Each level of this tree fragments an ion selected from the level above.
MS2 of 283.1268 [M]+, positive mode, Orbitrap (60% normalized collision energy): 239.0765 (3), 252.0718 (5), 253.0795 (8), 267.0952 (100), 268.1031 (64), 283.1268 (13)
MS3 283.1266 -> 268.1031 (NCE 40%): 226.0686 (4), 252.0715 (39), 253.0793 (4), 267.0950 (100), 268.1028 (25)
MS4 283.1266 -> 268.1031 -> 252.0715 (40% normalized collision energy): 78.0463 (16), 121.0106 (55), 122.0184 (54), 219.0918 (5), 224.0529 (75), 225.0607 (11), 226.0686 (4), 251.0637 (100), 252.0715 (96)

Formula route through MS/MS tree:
C17H19N2S+ -(CH3)-> C16H16N2S+ -(CH4)-> C15H12N2S+
FORMULA: C17H19N2S+
SMILES: c1(C)ccc2c(c1)sc(-c1ccc(N(C)C)cc1)[n+]2C
